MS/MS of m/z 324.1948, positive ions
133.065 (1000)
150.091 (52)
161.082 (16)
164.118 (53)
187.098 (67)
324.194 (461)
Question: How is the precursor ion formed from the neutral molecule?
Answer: [M+H]+
Question: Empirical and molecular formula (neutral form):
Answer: C21H25NO2
Question: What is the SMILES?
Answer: Cc1cc(C)cc(C(=O)NCC2(c3ccccc3)CCOCC2)c1
Question: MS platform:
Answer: Orbitrap ID-X
Question: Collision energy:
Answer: NCE 20
